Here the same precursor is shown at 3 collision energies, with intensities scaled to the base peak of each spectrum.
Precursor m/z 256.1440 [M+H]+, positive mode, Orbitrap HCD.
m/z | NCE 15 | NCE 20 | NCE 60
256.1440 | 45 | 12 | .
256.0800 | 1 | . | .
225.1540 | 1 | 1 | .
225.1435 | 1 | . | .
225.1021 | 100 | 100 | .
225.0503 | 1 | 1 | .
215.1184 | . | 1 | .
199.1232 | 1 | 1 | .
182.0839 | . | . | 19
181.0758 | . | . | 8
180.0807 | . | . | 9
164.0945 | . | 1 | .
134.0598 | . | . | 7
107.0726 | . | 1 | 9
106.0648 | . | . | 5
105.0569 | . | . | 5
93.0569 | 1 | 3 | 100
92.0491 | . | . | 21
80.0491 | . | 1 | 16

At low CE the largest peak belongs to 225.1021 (C14H13N2O+); by high CE, 93.0569 (C6H7N+) is largest.
Question: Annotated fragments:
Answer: 225.1021 C14H13N2O+; 182.0839 C12H10N2+; 93.0569 C6H7N+; 92.0491 C6H6N+; 80.0491 C5H6N+
Question: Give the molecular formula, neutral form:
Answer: C15H17N3O
Question: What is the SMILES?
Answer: CNC(=O)c1ccc(C)c(NCc2ccncc2)c1
